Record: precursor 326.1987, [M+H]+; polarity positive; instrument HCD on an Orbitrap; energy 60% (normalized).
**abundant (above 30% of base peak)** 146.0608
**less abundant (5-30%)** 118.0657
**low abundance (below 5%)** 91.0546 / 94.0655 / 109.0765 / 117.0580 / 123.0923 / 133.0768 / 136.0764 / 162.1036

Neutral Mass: 325.1903
Formula: C18H23N5O
Fragments: 162.1036 C9H12N3+, 146.0608 C9H8NO+, 118.0657 C8H8N+
Diagnostic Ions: 91.0546 = benzyl/tropylium
Smiles: CN1CC(NC(=O)c2ccc3c(c2)CCN3)C(c2cncn2C)C1
